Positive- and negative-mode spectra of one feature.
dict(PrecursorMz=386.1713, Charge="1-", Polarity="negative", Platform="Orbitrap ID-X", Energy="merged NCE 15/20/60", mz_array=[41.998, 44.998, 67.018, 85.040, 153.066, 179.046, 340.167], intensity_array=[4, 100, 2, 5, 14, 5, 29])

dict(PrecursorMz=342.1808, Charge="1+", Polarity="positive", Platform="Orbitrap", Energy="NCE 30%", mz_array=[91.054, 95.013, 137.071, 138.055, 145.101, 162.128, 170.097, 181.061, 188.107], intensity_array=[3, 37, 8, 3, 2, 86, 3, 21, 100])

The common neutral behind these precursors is 341.1731 from 386.1713 as [M+HCOO]-; 341.1735 from 342.1808 as [M+H]+.
1. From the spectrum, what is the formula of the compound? C19H23N3O3
2. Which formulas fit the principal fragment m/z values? from the [M+HCOO]- precursor, 340.167 C19H22N3O3-; 179.046 C8H7N2O3-; 153.066 C7H9N2O2-; 85.040 C3H5N2O-; 41.998 CNO-
3. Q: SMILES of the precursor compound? O=C(NCCNC(=O)N1CCCC1Cc1ccccc1)c1ccco1
